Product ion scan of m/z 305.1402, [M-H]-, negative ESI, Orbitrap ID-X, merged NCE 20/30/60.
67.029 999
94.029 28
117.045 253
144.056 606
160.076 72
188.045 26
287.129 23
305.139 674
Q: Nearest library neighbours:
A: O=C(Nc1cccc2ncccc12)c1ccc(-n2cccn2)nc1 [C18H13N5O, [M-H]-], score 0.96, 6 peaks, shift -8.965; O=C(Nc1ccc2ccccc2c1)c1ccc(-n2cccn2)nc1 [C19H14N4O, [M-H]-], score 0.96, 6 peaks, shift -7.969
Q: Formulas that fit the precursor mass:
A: C8H16F2N10O (-0.6 ppm), C10H19F5N4O (-1.4 ppm), C18H18N4O (-1.9 ppm), C10H20ClFN8 (-2.8 ppm), C11H15FN10 (+3.1 ppm); 13 CHNOPSFCl formulas within 5 ppm
Q: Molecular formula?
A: C18H18N4O
Q: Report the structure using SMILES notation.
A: Cc1cc(C)c(NC(=O)c2ccc(-n3cccn3)nc2)c(C)c1
